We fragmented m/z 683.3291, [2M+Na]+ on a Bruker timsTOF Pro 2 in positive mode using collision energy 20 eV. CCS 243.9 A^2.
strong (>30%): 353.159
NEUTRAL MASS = 330.1692
FORMULA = C17H22N4O3
